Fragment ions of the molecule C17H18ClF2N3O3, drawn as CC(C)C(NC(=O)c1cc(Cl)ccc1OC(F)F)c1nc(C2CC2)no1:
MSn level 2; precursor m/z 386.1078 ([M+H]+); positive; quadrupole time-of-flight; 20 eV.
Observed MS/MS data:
Large: [165.1030,204.9870,276.0606,386.1082]
Medium: [256.0543,346.0958]
Small: [83.0614]
